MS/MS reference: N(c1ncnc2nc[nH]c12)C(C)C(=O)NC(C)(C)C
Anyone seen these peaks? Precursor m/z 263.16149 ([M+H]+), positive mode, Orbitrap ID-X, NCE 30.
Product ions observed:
162.07740 100
190.07256 17
138.06613 15
263.16185 13
207.09929 8
189.08861 3
